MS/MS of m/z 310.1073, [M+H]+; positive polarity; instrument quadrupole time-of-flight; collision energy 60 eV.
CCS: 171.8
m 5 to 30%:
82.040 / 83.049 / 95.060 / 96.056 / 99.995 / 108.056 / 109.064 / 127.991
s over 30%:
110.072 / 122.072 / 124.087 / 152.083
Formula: C13H16ClN5O2
Smiles: CN(CC1OCCC1c1ncn[nH]1)C(=O)c1cc(Cl)c[nH]1
Name: 4-chloro-N-methyl-N-{[(2S,3S)-3-(1H-1,2,4-triazol-5-yl)oxolan-2-yl]methyl}-1H-pyrrole-2-carboxamide
